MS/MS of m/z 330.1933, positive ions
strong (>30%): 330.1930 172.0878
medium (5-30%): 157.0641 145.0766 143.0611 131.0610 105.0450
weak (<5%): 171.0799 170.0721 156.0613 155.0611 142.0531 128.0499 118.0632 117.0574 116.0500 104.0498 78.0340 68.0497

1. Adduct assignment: [M+H]+
2. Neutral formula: C17H23N5O2
3. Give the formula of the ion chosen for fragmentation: C17H24N5O2+
4. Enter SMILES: Cn1cc(CN2CCCC(O)(CC(N)=O)C2)c(-c2cccnc2)n1
5. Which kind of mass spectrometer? Bruker timsTOF Pro 2
6. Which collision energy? stepped 20/40/60 eV
7. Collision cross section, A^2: 172.7
